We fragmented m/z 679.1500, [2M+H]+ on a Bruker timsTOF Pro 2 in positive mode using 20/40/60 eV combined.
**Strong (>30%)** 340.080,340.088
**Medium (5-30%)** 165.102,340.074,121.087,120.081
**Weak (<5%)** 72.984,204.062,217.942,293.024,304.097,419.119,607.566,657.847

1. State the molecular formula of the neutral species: C14H17N3O3S2
2. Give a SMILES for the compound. CN(C)c1ccc(C(=O)NCc2ccc(S(N)(=O)=O)s2)cc1
